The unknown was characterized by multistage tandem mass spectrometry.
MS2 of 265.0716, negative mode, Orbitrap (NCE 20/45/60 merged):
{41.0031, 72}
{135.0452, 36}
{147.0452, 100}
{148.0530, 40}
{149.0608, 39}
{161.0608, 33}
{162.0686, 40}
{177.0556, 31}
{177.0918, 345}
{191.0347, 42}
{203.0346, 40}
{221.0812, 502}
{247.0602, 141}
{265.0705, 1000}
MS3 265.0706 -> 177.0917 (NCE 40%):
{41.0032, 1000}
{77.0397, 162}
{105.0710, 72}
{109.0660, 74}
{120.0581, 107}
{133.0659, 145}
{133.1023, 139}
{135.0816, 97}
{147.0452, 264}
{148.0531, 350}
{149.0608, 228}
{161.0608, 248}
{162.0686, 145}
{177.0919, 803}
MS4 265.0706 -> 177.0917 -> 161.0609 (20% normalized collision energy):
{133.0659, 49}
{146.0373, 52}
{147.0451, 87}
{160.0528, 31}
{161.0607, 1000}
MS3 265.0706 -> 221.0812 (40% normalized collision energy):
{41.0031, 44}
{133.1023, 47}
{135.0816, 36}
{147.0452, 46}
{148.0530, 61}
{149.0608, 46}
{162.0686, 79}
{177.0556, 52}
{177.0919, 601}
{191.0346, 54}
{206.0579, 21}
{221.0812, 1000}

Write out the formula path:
C13H13O6- -(C2O4)-> C11H13O2- -(CH4)-> C10H9O2-
C13H13O6- -(CO2)-> C12H13O4-
adduct: [M-H]-
formula: C13H14O6
name: Dihydrocitrinone
smiles: Cc1c(O)c(C(=O)O)c(O)c2c1C(C)C(C)OC2=O
main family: Trichocomaceae
